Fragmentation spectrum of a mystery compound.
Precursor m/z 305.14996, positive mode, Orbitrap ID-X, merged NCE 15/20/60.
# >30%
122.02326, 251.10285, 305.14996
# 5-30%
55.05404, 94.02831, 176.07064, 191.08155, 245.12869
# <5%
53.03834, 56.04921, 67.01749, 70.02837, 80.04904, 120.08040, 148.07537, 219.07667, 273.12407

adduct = [M+H]+
neutral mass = 304.1423
precursor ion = C16H21N2O4+
fragments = 251.10285 C12H15N2O4+; 245.12869 C14H17N2O2+; 219.07667 C11H11N2O3+; 191.08155 C10H11N2O2+; 176.07064 C10H10NO2+; 122.02326 C6H4NO2+; 94.02831 C5H4NO+; 55.05404 C4H7+
formula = C16H20N2O4
rdbe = 8
smiles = N1(C(=O)c2ccnc(OCC3CC3)c2)CCCC1C(=O)OC
